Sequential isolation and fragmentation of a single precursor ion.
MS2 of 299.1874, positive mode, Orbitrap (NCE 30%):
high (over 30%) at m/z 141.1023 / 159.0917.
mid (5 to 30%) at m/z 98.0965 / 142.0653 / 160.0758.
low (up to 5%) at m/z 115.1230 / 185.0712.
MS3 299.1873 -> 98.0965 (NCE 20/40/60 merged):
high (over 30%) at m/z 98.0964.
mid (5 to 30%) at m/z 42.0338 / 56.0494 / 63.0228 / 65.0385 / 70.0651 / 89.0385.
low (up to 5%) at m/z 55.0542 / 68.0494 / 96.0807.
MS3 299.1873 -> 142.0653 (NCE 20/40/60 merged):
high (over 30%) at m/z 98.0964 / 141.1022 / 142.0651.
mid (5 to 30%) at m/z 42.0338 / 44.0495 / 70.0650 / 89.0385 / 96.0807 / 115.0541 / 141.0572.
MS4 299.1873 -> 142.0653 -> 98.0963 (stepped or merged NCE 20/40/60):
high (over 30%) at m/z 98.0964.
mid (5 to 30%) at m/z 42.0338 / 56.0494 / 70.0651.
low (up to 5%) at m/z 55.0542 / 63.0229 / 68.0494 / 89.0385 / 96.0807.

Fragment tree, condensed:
C17H23N4O+ -(C11H11N3O)-> C6H12N+
C17H23N4O+ -(C7H15N3O)-> C10H8N+
- Adduct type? [M+H]+
- Best-fit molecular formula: C17H22N4O
- Canonical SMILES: CN1CCCC1CNC(=O)NCc1cccc2cccnc12
